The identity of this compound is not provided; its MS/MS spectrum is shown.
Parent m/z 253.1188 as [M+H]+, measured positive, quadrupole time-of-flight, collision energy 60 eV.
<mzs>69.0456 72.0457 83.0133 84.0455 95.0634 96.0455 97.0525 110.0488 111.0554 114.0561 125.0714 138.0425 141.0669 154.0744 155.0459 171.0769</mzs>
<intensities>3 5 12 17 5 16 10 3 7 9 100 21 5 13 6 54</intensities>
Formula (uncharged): C12H16N2O4. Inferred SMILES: Cn1c(COC(=O)C2CCC2)cc(=O)n(C)c1=O.
